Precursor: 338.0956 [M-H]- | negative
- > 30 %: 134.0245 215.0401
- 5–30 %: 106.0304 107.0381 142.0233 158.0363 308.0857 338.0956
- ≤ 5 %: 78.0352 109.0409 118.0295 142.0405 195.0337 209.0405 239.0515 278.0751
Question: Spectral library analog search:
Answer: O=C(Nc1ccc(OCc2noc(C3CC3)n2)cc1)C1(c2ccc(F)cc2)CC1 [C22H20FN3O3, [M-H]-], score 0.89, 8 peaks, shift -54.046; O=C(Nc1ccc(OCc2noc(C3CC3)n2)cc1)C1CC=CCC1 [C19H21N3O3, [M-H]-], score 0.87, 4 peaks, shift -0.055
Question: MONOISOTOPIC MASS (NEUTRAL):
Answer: 339.1031
Question: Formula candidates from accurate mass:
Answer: C15H15F2N3O4 (-0.5 ppm), C18H17N3O2S (-3.7 ppm), C14H18F4NO2P (+5.2 ppm); 76 CHNOPSFCl formulas within 10 ppm
Question: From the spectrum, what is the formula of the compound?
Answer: C15H15F2N3O4
Question: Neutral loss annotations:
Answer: CH2O (formaldehyde) to 308.0857
Question: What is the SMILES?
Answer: O=C(Nc1ccc(OCc2noc(C3CC3)n2)cc1)C(F)(F)CO
Question: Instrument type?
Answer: Bruker timsTOF Pro 2
Question: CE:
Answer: 20/40/60 eV combined
Question: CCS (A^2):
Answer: 181.2
